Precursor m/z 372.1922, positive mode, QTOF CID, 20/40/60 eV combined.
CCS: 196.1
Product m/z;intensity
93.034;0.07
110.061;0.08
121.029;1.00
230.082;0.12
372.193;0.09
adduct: [M+H]+
formula: C20H25N3O4
name: N-(1-{4-[(3,5-dimethyl-1,2-oxazol-4-yl)methoxy]benzoyl}piperidin-4-yl)acetamide
smiles: CC(=O)NC1CCN(C(=O)c2ccc(OCc3c(C)noc3C)cc2)CC1
